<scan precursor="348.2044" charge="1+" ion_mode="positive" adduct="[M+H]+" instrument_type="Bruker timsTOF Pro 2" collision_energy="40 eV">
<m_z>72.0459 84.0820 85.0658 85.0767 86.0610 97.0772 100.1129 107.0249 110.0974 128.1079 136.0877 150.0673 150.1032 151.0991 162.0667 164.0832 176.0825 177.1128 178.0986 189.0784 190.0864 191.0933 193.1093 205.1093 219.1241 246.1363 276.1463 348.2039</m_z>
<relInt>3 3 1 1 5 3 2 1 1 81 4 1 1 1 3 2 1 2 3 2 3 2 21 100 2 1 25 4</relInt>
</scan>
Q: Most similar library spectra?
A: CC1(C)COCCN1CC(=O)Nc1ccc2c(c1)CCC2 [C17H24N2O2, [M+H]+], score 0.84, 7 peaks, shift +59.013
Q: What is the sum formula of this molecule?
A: C17H25N5O3
Q: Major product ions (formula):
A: 276.1463 C13H18N5O2+; 205.1093 C10H13N4O+; 128.1079 C7H14NO+
Q: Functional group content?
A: amide, tertiary amine, nitrile, piperazine, morpholine
Q: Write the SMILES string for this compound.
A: Cc1nc(C#N)c(N2CCN(C(=O)CN3CCOCC3(C)C)CC2)o1
